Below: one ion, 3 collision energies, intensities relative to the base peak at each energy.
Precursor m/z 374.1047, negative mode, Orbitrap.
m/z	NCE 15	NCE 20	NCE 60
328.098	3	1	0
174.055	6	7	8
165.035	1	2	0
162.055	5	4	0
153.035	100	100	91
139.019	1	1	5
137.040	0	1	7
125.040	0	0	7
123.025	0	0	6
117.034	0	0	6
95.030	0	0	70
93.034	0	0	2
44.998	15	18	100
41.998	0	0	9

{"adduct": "[M+HCOO]-", "fragments": "95.030 C6H4F-, 44.998 CHO2-", "formula": "C18H16FNO4", "smiles": "O=C(Cc1ccccc1)NCC(=O)OCC(=O)c1ccc(F)cc1"}
